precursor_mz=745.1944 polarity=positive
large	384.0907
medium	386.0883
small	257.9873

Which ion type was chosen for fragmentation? [2M+Na]+. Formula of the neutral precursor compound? C15H23NO5S2. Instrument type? Bruker timsTOF Pro 2. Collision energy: stepped 20/40/60 eV. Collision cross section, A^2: 266.4.
